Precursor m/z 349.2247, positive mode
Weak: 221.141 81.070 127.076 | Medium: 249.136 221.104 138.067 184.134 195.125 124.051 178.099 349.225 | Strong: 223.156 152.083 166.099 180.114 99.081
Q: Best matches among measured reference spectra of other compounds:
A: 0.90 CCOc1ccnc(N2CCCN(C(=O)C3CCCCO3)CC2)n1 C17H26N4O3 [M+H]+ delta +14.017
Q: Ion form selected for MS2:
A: [M+H]+
Q: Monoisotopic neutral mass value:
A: 348.2161
Q: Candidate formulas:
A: C16H33N2O4P (-1.1 ppm), C17H33ClN2O3 (-1.6 ppm), C11H28N10OS (+1.7 ppm), C18H28N4O3 (+3.7 ppm); 20 CHNOPSFCl formulas within 10 ppm
Q: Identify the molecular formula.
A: C18H28N4O3
Q: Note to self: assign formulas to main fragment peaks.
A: 249.136 C12H17N4O2+, 223.156 C11H19N4O+, 221.104 C10H13N4O2+, 180.114 C9H14N3O+, 166.099 C8H12N3O+, 152.083 C7H10N3O+, 138.067 C6H8N3O+, 99.081 C6H11O+
Q: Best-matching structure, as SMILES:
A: CCOc1ccnc(N2CCCN(C(=O)C3CCCOC3C)CC2)n1
Q: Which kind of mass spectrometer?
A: Bruker timsTOF Pro 2
Q: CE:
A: 40 eV
Q: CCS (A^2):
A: 178.9
